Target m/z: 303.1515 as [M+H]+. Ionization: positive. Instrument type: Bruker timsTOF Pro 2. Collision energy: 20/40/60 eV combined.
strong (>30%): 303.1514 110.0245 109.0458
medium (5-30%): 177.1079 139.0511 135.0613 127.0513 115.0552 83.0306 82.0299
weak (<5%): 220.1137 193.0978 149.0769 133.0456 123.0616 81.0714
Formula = C17H19FN2O2
Groups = amide; benzene ring; piperidine; aryl fluoride
Smiles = Cc1cc(C(=O)N2CCCCC2Cc2ccc(F)cc2)on1
